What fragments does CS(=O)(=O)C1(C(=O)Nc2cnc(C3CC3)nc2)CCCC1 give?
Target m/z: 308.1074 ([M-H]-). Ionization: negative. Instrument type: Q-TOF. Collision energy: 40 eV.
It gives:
major, 30-100% at m/z 228.114, 78.985, 147.049.
moderate, 5-30% at m/z 132.025, 200.083, 145.033, 63.962, 114.015.
minor, 0-5% at m/z 134.072.
CCS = 174.4
